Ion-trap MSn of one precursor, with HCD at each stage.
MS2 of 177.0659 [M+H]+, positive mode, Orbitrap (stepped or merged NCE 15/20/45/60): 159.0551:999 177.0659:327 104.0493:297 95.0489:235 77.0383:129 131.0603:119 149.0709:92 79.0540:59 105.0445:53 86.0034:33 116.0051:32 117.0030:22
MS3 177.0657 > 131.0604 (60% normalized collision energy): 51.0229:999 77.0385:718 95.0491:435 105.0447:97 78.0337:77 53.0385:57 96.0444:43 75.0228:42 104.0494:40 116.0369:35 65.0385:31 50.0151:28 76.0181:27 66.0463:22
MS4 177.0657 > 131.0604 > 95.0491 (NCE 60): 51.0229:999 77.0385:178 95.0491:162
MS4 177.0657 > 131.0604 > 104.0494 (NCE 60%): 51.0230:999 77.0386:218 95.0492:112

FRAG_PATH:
C9H9N2O2+ -(CH2O2)-> C8H7N2+ -(CHN)-> C7H6N+
Formula	C9H8N2O2
Smiles	Cc1ccn2cnc(C(=O)O)c2c1
